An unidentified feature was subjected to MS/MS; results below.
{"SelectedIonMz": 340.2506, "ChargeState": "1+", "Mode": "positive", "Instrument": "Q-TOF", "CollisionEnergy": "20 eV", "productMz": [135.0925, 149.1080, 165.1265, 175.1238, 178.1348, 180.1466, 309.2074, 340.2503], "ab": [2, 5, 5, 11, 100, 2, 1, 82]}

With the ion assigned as [M+H]+, the free molecule has mass 340.2506 - 1.0073 = 339.2433.
Only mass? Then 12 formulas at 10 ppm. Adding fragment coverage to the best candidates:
C17H30FN5O -0.3 ppm, 97%
C19H34ClN3 -2.4 ppm, 88%
C20H29N5 +3.0 ppm, 98%
C17H33N5S -6.9 ppm, 97%
C19H33NO4 +7.0 ppm, 80%
Fragment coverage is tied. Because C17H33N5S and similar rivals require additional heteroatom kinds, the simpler C20H29N5 is chosen (+3.0 ppm; RDBE 9).
Annotated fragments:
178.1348 C10H16N3+, loss of C10H14N2
175.1238 C11H15N2+, loss of C9H15N3
165.1265 C9H15N3+, loss of C11H15N2
149.1080 C9H13N2+, loss of C11H17N3
Possible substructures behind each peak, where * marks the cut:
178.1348 *CN(C)Cc1ccnc(N(C)C)c1
175.1238 *CC1CCN(C)C1c1cccnc1
165.1265 *N(C)Cc1ccnc(N(C)C)c1
149.1080 *CCN(C)C(*)c1cccnc1
Best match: CN(Cc1ccnc(N(C)C)c1)CC1CCN(C)C1c1cccnc1 [C20H29N5]
